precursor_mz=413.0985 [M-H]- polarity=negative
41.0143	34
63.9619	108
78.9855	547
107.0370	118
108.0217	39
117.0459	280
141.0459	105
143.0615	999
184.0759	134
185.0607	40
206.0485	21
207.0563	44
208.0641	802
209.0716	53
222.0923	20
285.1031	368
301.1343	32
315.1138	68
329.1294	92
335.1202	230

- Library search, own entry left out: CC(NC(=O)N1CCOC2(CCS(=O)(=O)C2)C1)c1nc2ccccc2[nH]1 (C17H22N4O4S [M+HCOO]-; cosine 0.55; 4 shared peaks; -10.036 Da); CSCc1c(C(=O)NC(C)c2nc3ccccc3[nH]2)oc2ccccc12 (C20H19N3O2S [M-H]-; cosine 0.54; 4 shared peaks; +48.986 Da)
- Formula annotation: C21H19FN2O4S
- What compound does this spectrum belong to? 2-[2-fluoro(methylsulfonyl)anilino]-N-(4-phenoxyphenyl)acetamide
- Elucidated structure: c1cccc(Oc2ccc(NC(=O)CN(c3ccccc3F)S(C)(=O)=O)cc2)c1
- Instrument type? Orbitrap ID-X, MSn scans merged into one pseudo-MS2
- Collision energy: NCE 15/20/40/60 merged
